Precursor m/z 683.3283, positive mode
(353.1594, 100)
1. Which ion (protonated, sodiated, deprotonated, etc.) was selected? [2M+Na]+
2. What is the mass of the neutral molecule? 330.1692
3. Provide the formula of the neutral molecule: C17H22N4O3
4. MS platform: Bruker timsTOF Pro 2
5. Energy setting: 20/40/60 eV combined
6. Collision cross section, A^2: 253.3
